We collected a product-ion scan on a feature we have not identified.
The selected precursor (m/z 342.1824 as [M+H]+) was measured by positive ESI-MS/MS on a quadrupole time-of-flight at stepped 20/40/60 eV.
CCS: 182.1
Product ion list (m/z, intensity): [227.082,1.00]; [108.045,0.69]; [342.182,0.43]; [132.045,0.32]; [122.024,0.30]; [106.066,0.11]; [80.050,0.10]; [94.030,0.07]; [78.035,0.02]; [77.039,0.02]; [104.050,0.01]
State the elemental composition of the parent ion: C19H24N3O3+
m/z 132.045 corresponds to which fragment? C8H6NO+
For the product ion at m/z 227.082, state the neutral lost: C6H13NO
What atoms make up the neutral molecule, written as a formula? C19H23N3O3
DBE: 10
Structure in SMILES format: CC1CN(Cc2ccccc2NC(=O)c2cccnc2O)CC(C)O1
